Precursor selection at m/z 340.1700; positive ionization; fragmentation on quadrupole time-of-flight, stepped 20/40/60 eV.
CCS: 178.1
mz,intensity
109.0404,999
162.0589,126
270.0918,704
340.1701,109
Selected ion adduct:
[M+H]+
Neutral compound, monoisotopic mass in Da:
339.1617
Best-matching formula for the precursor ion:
C16H26N3O3S+
Fragment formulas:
270.0918 C11H16N3O3S+; 162.0589 C6H12NO2S+; 109.0404 C5H5N2O+
How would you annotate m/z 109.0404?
C5H5N2O+
Loss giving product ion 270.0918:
C5H10
Which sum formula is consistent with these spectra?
C16H25N3O3S
How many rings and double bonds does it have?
6
Which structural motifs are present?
amide; pyrrolidine; pyrazole
What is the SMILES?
CCC(CC)n1nc(C)cc1C(=O)N1CC2CS(=O)(=O)CC2C1
